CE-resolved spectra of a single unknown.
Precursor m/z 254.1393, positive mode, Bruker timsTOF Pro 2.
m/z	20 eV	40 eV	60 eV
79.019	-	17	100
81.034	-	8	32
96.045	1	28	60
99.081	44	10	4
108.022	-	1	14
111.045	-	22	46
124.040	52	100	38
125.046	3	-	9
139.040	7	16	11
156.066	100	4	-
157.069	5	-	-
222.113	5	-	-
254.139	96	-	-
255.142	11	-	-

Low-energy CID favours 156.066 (C7H10NO3+), whereas high-energy CID favours 79.019 (C5H3O+).
- Anyone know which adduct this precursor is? [M+H]+
- Formula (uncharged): C13H19NO4
- Best-matching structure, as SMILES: COCc1ccc(C(=O)NC2(C)CCCOC2)o1
